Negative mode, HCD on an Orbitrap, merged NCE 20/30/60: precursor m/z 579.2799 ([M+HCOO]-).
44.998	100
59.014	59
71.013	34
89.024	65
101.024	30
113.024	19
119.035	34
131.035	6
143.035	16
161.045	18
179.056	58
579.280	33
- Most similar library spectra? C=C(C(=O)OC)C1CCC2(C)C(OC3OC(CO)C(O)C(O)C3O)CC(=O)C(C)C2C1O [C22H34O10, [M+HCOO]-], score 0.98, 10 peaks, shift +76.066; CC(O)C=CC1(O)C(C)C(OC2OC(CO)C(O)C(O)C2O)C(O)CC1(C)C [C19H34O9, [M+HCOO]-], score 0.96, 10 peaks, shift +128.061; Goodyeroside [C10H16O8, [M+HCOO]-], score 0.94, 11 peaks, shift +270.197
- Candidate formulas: C24H41F6N2O2P (+1.3 ppm), C16H43N10O6PS (-1.6 ppm), C29H42O9 (-2.2 ppm), C18H41ClF2N10O2S (+4.8 ppm); 133 CHNOPSFCl formulas within 5 ppm
- Anyone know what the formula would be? C29H42O9
- Class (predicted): Steroids and steroid derivatives / Steroidal glycosides
- Functional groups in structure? lactone, alcohol, glycoside, steroid-type tetracycle
- Enter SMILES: CC12CCC(OC3OC(CO)C(O)C(O)C3O)CC1=CCC1C2CCC2(C)C(C3=CC(=O)OC3)CCC12O
